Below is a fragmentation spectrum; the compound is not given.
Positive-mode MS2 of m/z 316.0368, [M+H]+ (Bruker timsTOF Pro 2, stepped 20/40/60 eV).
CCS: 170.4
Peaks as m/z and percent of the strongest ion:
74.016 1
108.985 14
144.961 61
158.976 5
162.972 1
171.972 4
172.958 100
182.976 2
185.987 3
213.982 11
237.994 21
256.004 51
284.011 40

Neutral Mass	315.0290
Precursor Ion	C11H12Cl2N5O2+
Fragments	284.011 C10H8Cl2N5O+; 213.982 C9H6Cl2NO+; 185.987 C8H6Cl2N+; 172.958 C7H3Cl2O+; 171.972 C7H4Cl2N+; 144.961 C6H3Cl2+; 108.985 C6H2Cl+
Neutral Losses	CH4O (methanol) to 284.011
Formula	C11H11Cl2N5O2
Rdbe	8
Groups	amide; methoxy; benzene ring; aryl chloride
Smiles	COCC(NC(=O)c1cc(Cl)cc(Cl)c1)c1nnn[nH]1
